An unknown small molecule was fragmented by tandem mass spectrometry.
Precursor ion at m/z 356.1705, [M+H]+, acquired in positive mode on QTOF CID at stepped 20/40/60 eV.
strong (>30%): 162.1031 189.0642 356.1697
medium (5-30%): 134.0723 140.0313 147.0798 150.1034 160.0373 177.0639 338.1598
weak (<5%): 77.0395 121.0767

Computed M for [M+H]+: 356.1705 - 1.0073 = 355.1632
Tolerance 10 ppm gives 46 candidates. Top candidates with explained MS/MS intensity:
C12H22N9O2P -0.5 ppm, 100%
C18H21N5O3 -3.4 ppm, 100%
C16H20F3N5O +3.5 ppm, 100%
Coverage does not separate C16H20F3N5O from C18H21N5O3; the formula is C16H20F3N5O (+3.5 ppm, RDBE 8).
What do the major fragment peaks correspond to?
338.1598 C16H19F3N5+, loss of water (H2O)
189.0642 C8H8F3N2+, loss of C8H13N3O
177.0639 C7H8F3N2+, loss of C9H13N3O
162.1031 C9H12N3+, loss of C7H9F3N2O
160.0373 C7H5F3N+, loss of C9H16N4O
Our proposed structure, Cc1cc(C(F)(F)F)cc(NCC2CC(c3nnc(C)[nH]3)CC2O)n1, matches the formula C16H20F3N5O.
